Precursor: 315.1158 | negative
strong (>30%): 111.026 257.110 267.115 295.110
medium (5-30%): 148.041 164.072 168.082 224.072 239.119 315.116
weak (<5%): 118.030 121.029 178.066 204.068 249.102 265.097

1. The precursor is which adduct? [M-H]-
2. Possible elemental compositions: C17H17FN2O3 (+2.4 ppm), C16H22ClFO3 (-3.4 ppm), C25H16 (-6.7 ppm); 54 CHNOPSFCl formulas within 10 ppm
3. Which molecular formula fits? C17H17FN2O3
4. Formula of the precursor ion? C17H16FN2O3-
5. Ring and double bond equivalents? 10
6. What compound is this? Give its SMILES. CCNC(=O)c1cccc(NC(=O)COc2ccccc2F)c1
7. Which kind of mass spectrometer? Bruker timsTOF Pro 2
8. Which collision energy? 20 eV
9. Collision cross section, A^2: 179.8
